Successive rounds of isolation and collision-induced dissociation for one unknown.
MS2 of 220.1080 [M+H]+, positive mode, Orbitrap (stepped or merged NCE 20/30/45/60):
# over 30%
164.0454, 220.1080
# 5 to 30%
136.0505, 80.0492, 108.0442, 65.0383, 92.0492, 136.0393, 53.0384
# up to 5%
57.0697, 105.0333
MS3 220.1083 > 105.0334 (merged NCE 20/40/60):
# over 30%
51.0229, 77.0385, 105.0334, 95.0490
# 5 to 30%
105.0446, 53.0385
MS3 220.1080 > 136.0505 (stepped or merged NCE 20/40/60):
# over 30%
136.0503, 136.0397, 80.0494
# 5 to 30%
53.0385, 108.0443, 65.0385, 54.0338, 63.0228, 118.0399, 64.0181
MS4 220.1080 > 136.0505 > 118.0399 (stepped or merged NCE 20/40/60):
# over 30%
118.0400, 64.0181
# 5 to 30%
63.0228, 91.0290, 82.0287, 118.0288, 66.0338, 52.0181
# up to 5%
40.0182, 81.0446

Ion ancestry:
C11H14N3O2+ -(C5H8O)-> C6H6N3O+ -(H2O)-> C6H4N3+
{"formula": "C11H13N3O2", "smiles": "CC(C)Cn1ncc2cc(C(=O)O)cnc21", "name": "1-(2-methylpropyl)-1H-pyrazolo[3,4-b]pyridine-5-carboxylic acid"}
